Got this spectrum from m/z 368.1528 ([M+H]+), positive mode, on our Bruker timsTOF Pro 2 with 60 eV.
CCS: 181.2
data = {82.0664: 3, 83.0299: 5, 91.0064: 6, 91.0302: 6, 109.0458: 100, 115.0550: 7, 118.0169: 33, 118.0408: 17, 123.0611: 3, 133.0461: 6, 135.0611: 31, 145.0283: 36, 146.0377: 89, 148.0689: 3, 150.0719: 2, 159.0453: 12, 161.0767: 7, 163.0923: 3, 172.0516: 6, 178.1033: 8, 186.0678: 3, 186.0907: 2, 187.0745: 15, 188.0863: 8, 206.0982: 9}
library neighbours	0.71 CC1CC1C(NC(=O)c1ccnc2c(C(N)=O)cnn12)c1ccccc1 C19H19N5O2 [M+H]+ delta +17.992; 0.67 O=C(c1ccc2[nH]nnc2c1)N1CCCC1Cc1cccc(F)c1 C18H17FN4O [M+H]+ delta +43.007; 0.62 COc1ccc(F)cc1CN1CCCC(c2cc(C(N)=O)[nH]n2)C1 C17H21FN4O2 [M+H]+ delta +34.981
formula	C19H18FN5O2
fragments	206.0982 C12H13FNO+; 188.0863 C12H11FN+; 178.1033 C11H13FN+; 135.0611 C9H8F+; 109.0458 C7H6F+
diagnostic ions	109.0458 = fluorobenzyl
smiles	c1cc(CC2CCCN2C(=O)c2ccnc3c(C(N)=O)cnn23)ccc1F
